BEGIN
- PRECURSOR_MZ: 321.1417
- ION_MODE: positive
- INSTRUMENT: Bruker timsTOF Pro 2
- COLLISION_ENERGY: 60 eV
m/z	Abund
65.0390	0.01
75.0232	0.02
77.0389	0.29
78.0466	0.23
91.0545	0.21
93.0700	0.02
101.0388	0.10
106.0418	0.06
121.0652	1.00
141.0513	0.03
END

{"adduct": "[M+H]+", "neutral_mass": "320.1336", "formula": "C17H18F2N2O2", "fragments": "121.0652 C8H9O+, 101.0388 C8H5+, 91.0545 C7H7+, 78.0466 C6H6+, 77.0389 C6H5+", "smiles": "COc1ccc(CNC(=O)NC(C)c2ccc(F)cc2F)cc1"}
